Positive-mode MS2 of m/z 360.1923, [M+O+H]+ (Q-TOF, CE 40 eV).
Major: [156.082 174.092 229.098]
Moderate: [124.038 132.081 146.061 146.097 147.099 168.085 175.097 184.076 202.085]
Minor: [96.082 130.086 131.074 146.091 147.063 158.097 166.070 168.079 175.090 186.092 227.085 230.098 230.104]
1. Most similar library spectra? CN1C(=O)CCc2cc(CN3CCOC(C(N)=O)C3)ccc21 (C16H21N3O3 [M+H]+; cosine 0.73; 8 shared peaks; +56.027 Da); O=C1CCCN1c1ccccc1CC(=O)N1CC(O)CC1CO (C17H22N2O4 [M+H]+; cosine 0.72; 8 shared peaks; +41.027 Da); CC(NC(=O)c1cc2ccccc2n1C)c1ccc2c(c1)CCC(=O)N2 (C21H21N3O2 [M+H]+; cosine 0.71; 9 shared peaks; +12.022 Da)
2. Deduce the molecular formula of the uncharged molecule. C19H25N3O3
3. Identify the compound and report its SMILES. CCc1ocnc1C(=O)Nc1cccc(CN2CCC(CO)CC2)c1
4. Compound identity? 5-ethyl-N-(3-{[4-(hydroxymethyl)piperidin-1-yl]methyl}phenyl)-1,3-oxazole-4-carboxamide
